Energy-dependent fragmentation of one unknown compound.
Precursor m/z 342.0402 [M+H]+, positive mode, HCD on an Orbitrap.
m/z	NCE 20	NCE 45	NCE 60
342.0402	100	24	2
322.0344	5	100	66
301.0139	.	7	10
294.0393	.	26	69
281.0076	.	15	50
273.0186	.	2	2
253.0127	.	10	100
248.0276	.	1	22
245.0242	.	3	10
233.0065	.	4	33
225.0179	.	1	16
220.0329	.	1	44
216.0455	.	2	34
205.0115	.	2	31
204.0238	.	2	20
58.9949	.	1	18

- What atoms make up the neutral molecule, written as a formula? C15H10F3NO3S
- Which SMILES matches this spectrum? Cc1nc(-c2c(C(F)(F)F)oc3cc(O)cc(C)c3c2=O)cs1
